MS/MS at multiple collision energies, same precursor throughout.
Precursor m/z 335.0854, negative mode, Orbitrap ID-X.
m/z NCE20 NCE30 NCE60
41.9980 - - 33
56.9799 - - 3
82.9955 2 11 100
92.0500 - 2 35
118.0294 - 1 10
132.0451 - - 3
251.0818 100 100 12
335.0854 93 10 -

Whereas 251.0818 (C15H11N2O2-) is the most intense fragment under gentle conditions, 82.9955 (C4H3S-) prevails under harsh ones.
Q: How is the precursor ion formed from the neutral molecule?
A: [M-H]-
Q: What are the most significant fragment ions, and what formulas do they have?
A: 251.0818 C15H11N2O2-, 92.0500 C6H6N-, 82.9955 C4H3S-, 41.9980 CNO-
Q: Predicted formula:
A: C19H16N2O2S
Q: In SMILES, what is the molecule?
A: Cc1cccc(NC(=O)c2cccc(NC(=O)c3cccs3)c2)c1
